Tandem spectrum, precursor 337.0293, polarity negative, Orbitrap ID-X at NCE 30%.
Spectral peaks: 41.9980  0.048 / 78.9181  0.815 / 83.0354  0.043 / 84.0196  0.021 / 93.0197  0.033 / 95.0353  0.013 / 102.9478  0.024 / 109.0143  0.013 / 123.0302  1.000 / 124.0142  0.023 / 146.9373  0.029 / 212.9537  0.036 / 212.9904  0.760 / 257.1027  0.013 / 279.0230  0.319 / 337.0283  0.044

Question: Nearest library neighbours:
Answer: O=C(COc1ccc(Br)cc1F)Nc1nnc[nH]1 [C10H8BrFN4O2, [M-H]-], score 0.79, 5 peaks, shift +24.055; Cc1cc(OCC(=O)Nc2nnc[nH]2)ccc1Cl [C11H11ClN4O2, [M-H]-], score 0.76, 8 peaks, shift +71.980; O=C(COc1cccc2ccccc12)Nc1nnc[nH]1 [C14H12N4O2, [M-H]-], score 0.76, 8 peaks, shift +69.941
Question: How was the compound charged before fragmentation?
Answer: [M-H]-
Question: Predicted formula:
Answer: C13H15BrN4O2
Question: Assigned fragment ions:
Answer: 279.0230 C11H12BrN4-, 123.0302 C4H3N4O-, 78.9181 Br-
Question: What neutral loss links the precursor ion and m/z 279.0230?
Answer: C2H2O2
Question: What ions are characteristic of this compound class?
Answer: 78.9181 = bromide, 41.9980 = cyanate
Question: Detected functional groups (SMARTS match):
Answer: amide; benzene ring; aryl bromide
Question: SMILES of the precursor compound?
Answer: CC(C)c1ccc(OCC(=O)Nc2ncn[nH]2)c(Br)c1
Question: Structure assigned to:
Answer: 2-(2-bromo-4-propan-2-ylphenoxy)-N-(1H-1,2,4-triazol-5-yl)acetamide
